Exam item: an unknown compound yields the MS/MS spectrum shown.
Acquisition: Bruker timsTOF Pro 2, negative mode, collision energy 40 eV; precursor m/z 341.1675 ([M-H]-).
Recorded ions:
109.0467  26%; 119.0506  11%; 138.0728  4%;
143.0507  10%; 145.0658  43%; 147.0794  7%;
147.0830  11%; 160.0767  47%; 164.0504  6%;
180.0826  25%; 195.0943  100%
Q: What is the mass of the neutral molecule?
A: 342.1744
Q: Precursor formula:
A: C20H22FN2O2-
Q: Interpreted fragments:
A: 195.0943 C10H12FN2O-, 160.0767 C10H10NO-, 145.0658 C10H9O-
Q: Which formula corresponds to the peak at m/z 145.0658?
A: C10H9O-
Q: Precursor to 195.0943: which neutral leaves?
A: C10H10O
Q: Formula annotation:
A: C20H23FN2O2
Q: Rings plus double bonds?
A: 10
Q: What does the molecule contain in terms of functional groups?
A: amide, phenol, secondary amine, benzene ring, aryl fluoride
Q: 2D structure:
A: Cc1cc(CNC(=O)CNC2CCCc3c(O)cccc32)ccc1F
